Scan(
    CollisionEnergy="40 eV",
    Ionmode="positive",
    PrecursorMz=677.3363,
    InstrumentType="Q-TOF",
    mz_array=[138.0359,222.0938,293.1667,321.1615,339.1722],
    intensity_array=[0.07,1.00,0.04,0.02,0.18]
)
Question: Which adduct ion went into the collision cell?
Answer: [2M+H]+
Question: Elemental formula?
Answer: C17H23FN2O4
Question: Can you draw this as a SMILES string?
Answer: CC(C)CC(=O)Nc1ccc(C(=O)NC(C(=O)O)C(C)C)cc1F
